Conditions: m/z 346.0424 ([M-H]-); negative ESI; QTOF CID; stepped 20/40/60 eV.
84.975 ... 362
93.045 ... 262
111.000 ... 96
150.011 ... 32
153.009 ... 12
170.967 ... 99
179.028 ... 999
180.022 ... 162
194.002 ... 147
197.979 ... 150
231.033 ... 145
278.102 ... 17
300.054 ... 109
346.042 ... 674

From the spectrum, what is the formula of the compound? C16H14ClN3O2S. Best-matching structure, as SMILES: O=C(Nc1cccnc1)C1CSCN1C(=O)c1ccc(Cl)cc1.
